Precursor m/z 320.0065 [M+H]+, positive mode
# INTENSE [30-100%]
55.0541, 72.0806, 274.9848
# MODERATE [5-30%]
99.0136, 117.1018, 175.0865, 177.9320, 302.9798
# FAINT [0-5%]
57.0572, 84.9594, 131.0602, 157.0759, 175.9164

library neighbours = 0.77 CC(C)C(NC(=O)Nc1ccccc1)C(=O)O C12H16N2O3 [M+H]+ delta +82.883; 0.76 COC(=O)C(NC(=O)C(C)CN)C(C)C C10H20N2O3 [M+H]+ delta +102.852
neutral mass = 318.9990
formula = C10H14BrN3O2S
groups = amide, urea, thiophene, aryl bromide
smiles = CC(C)C(NC(=O)Nc1cscc1Br)C(N)=O
instrument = Orbitrap ID-X, MSn scans merged into one pseudo-MS2
collision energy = NCE 15/20/40/60 merged
